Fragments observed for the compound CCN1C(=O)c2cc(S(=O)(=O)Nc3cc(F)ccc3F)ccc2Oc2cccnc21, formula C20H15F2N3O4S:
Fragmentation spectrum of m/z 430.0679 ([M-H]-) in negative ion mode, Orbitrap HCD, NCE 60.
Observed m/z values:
Large (30-100%): [127.023,128.031]
Medium (5-30%): [210.043,273.070,289.065,402.036,430.067]
Small (0-5%): [87.011,107.017,113.020,135.019,190.985,213.030,239.082,317.060,318.067]
